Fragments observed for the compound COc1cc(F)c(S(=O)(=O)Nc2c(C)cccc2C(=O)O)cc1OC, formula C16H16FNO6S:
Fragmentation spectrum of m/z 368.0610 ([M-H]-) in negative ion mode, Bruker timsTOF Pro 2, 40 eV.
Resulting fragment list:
strong (>30%): 182.0618 210.0562 230.0627
medium (5-30%): 140.0282 [C7H5FO2-] 155.0514 [C8H8FO2-] 224.0723 245.0864 274.0186 288.0348 289.0401
weak (<5%): 125.0048 183.0450 196.0761 244.0772 246.0231 294.0251 [C13H9FNO4S-]
